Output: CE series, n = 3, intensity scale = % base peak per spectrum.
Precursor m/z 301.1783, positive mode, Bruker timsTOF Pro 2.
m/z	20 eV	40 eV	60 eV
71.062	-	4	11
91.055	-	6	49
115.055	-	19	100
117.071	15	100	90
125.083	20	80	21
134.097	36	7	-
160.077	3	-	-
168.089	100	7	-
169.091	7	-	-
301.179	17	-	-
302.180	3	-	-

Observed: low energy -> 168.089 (C6H10N5O+) base peak; high energy -> 115.055 (C9H7+) base peak.
1. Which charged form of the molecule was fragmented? [M+H]+
2. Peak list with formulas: 168.089 C6H10N5O+, 134.097 C9H12N+, 125.083 C5H9N4+, 117.071 C9H9+, 115.055 C9H7+, 91.055 C7H7+, 71.062 C3H7N2+
3. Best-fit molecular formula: C15H20N6O
4. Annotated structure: CC1c2ccccc2CN1C(=O)NCc1nnc(N(C)C)[nH]1
